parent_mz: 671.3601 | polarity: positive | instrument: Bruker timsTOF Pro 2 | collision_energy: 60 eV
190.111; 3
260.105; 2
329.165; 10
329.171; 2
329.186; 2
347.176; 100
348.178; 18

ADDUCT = [2M+Na]+
FORMULA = C17H25FN2O3
